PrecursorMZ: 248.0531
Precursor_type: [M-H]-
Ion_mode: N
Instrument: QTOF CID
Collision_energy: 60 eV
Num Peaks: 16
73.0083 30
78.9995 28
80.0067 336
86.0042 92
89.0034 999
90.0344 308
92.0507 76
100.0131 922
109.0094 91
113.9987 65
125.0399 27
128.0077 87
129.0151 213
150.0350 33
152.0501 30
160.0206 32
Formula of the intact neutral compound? C13H9F2NO2. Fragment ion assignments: 160.0206 C9H3FNO-, 128.0077 C6H2F2O-, 109.0094 C6H2FO-, 100.0131 C5H2F2-, 92.0507 C6H6N-, 90.0344 C6H4N-, 89.0034 C6HO-, 80.0067 C5HF-. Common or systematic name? 2,4-difluoro-6-hydroxy-N,N-bis(prop-2-yn-1-yl)benzamide. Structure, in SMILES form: C#CCN(CC#C)C(=O)c1c(O)cc(F)cc1F.
